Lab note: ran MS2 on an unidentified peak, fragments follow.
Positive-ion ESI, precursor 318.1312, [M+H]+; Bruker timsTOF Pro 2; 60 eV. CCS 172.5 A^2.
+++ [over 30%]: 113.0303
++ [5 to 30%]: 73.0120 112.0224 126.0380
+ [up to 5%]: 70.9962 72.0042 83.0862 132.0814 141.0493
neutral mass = 317.1232
precursor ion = C13H24N3O2S2+
fragments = 141.0493 C6H9N2S+, 126.0380 C6H8NS+, 113.0303 C5H7NS+, 112.0224 C5H6NS+
formula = C13H23N3O2S2
rdbe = 4
groups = sulfonamide; thiazole
smiles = Cc1csc(CCNS(=O)(=O)N(C)C2CCCCC2)n1
